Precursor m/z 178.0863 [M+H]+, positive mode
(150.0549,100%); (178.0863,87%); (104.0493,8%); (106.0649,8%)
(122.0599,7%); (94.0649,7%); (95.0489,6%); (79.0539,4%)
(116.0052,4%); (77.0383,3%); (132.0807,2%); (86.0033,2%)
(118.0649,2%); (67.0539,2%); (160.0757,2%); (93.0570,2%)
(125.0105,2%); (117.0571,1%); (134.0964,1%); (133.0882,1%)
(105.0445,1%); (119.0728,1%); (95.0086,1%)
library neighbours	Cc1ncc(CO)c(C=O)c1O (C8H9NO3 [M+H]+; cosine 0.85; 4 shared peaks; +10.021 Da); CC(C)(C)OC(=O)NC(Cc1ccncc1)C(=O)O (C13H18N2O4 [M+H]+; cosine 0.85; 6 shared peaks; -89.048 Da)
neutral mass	177.0790
formula	C10H11NO2
diagnostic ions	77.0383 = phenyl
rdbe	6
smiles	O=C(O)c1ccc2c(c1)CCCN2
instrument	Orbitrap ID-X
collision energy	stepped or merged NCE 20/30/45/60
